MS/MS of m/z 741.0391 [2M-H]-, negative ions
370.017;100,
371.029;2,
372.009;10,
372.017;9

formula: C15H14ClNO6S
instrument: Bruker timsTOF Pro 2
collision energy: 40 eV
ccs: 247.8
